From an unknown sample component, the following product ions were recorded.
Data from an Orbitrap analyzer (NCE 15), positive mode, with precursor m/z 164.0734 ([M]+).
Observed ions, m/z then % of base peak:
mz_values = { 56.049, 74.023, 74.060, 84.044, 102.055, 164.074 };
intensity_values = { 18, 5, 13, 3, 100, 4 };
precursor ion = C6H14NO2S+
formula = C6H14NO2S+
class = Amino acids, peptides, and analogues
np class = Amino acids and Peptides > Small peptides
groups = carboxylic acid, primary amine
smiles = C[S+](C)CCC(N)C(=O)O
name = S-Methyl-L-methionine
main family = Brassicaceae
